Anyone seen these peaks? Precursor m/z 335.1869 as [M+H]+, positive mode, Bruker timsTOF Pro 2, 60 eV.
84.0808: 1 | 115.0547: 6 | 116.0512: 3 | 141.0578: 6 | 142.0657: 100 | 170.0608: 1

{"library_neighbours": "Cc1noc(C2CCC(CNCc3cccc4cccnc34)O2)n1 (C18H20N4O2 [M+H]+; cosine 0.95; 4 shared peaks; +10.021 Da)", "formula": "C20H22N4O", "fragments": "142.0657 C10H8N+, 141.0578 C10H7N+", "rdbe": "12", "groups": "amide; benzene ring; pyridine; pyrrolidine; pyrazole", "smiles": "Cc1cnn(CC2CCCN2C(=O)Cc2cccc3cccnc23)c1"}
